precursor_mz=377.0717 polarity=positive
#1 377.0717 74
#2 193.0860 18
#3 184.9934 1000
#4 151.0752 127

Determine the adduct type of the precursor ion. [M+H]+. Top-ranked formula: C18H17ClN2O3S. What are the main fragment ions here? 184.9934 C7H6ClN2S+, 151.0752 C9H11O2+. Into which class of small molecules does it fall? Benzene and substituted derivatives / Methoxybenzenes. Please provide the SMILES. COc1ccc(CCC(=O)Nc2nc3ccc(Cl)cc3s2)cc1OC. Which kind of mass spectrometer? Orbitrap ID-X. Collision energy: NCE 20.
